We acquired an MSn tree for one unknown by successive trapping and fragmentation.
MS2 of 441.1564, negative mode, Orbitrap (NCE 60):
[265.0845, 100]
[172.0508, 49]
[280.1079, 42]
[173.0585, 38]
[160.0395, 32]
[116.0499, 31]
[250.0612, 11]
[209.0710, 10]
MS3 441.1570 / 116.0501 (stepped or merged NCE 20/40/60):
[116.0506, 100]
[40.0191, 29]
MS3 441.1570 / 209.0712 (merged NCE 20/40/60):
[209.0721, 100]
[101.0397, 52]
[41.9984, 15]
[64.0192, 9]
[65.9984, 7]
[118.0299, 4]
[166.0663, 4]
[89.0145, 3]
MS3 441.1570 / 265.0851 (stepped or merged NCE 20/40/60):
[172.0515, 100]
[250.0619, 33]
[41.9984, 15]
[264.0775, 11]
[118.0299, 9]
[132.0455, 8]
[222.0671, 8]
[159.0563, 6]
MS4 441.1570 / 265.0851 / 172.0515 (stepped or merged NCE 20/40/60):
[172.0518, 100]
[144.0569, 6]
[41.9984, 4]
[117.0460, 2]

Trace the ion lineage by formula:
C25H21N4O4-, minus C17H15N3O4 gives C8H6N-
C25H21N4O4-, minus C10H10NO2 gives C15H11N3O2-, minus C6H5O gives C9H6N3O-
adduct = [M-H]-
formula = C25H22N4O4
smiles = C(=O)(NCC(=O)Nc1ccc2nc(C)n(-c3ccc(OC)cc3)c(=O)c2c1)c1ccccc1
